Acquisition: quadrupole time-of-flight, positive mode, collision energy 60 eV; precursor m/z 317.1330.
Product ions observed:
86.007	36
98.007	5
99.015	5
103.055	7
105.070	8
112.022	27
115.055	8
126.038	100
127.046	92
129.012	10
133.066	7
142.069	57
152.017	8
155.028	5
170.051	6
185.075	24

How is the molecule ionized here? [M+H]+. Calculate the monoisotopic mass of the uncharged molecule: 316.1245. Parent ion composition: C17H21N2O2S+. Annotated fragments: 142.069 C7H12NS+, 127.046 C6H9NS+, 126.038 C6H8NS+. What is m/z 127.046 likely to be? C6H9NS+. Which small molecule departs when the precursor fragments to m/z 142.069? C10H9NO2. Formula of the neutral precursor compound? C17H20N2O2S. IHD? 9. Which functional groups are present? amide; alcohol; benzene ring; thiazole. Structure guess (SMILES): CC(C)(C)c1ncsc1C(=O)NC1c2ccccc2CC1O.
